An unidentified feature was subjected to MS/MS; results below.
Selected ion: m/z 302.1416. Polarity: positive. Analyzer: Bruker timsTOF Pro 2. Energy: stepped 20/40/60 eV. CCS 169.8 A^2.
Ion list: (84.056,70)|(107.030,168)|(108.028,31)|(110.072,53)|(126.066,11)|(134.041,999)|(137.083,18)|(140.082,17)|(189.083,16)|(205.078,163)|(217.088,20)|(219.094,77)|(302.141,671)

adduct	[M+H]+
neutral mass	301.1339
fragments	219.094 C12H12FN2O+, 205.078 C11H10FN2O+, 134.041 C8H5FN+, 107.030 C7H4F+, 84.056 C3H6N3+
formula	C15H16FN5O
groups	tertiary amine; nitrile; benzene ring; morpholine; aryl fluoride
smiles	Cn1cnnc1C1CN(Cc2ccc(C#N)cc2F)CCO1
name	3-fluoro-4-{[2-(4-methyl-4H-1,2,4-triazol-3-yl)morpholin-4-yl]methyl}benzonitrile
